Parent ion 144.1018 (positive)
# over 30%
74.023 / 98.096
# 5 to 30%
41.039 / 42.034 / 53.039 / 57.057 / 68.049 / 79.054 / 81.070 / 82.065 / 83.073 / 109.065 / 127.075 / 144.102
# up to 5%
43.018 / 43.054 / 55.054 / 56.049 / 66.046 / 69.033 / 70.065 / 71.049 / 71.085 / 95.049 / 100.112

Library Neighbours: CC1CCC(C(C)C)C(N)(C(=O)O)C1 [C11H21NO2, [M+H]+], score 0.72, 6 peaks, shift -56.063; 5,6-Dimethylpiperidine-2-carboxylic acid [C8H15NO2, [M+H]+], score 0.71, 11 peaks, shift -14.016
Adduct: [M+H]+
Formula: C7H13NO2
Fragments: 109.065 C7H9O+, 98.096 C6H12N+, 81.070 C6H9+, 74.023 C2H4NO2+, 42.034 C2H4N+
Class: Organic acids and derivatives / Carboxylic acids and derivatives
Name: C7H13NO2
Smiles: NC(C(=O)O)C(C)C1CC1
Reported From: Amanita castanopsidis
Instrument: Orbitrap ID-X, MSn scans merged into one pseudo-MS2
Collision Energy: stepped or merged NCE 15/20/40/60
